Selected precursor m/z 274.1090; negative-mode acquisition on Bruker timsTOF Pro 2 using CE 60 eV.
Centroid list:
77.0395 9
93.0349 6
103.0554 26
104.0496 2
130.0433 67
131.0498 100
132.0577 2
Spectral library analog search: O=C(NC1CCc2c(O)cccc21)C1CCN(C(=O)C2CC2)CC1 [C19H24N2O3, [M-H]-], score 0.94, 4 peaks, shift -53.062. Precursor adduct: [M-H]-. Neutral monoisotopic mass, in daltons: 275.1158. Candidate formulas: C15H17NO4 (+1.9 ppm), C16H13N5 (-3.0 ppm), C9H18N5O3P (+5.6 ppm), C6H16F3N7S (+8.3 ppm); 18 CHNOPSFCl formulas within 10 ppm. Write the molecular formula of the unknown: C15H17NO4. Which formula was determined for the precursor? C15H16NO4-. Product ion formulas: 131.0498 C9H7O-, 130.0433 C9H6O-, 103.0554 C8H7-, 93.0349 C6H5O-, 77.0395 C6H5-. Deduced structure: O=C(NCC1(CO)COC1)C1=Cc2ccccc2OC1.
